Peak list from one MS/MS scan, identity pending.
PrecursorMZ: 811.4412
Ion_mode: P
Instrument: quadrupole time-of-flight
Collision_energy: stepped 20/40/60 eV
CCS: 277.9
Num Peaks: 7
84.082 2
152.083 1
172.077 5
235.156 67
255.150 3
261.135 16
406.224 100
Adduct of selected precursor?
[2M+H]+
Formula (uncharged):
C23H27N5O2
Propose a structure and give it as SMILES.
Cc1cc(C)c2cc(C(=O)N3CCCC(n4ncc(N5CCC5)cc4=O)C3)[nH]c2c1
